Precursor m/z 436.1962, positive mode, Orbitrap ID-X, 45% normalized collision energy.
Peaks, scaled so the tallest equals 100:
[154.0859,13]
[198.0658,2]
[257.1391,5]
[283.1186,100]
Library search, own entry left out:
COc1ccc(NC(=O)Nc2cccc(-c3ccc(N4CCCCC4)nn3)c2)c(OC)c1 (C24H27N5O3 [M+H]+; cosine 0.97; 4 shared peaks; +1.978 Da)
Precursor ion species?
[M+H]+
Mass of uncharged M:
435.1907
Which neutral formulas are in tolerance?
C19H29F3N3O3P (-2.2 ppm), C20H29ClF3N3O2 (-2.6 ppm), C23H25N5O4 (-4.0 ppm), C26H29NO3S (+4.8 ppm); 70 CHNOPSFCl formulas within 5 ppm
Which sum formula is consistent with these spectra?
C23H25N5O4
Degree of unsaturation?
14
Does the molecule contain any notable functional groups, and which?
methoxy; urea; benzene ring; morpholine
Chemical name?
3-(3,5-DIMETHOXYPHENYL)-1-{3-[6-(MORPHOLIN-4-YL)PYRIDAZIN-3-YL]PHENYL}UREA
Putative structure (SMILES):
COc1cc(NC(=O)Nc2cccc(-c3ccc(N4CCOCC4)nn3)c2)cc(OC)c1
